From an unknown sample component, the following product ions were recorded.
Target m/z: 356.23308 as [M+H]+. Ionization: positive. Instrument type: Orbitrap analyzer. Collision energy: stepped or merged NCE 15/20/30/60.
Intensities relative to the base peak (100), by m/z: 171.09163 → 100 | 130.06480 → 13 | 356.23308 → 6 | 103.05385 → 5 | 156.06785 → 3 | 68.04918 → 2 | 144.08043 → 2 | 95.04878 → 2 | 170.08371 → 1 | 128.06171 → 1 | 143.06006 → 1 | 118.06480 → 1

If [M+H]+ is correct, the neutral compound is 356.23308 - 1.0073 = 355.2258 Da.
The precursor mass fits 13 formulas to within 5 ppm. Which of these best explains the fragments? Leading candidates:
C21H29N3O2 -0.5 ppm, 100%
C12H31FN7O2P -0.8 ppm, 78%
C14H29N9S -2.4 ppm, 19%
C18H30FN3O3 -3.7 ppm, 9%
C14H26FN9O +3.9 ppm, 23%
Fragment-based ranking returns C21H29N3O2; error = -0.5 ppm, RDBE = 9.
Subformula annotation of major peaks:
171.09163 C11H11N2+, loss of C10H19NO2
156.06785 C10H8N2+, loss of C11H22NO2
103.05385 C8H7+, loss of C13H23N3O2
Annotated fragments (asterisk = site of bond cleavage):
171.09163 *Cc1cn(-c2ccccc2)nc1C
156.06785 *c1cn(-c2ccccc2)nc1C
The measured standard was 2-({[(3-methyl-1-phenyl-1H-pyrazol-4-yl)methyl]amino}methyl)-8-oxaspiro[4.5]decan-1-ol (C21H29N3O2), SMILES Cc1nn(-c2ccccc2)cc1CNCC1CCC2(CCOCC2)C1O.
Mirror-image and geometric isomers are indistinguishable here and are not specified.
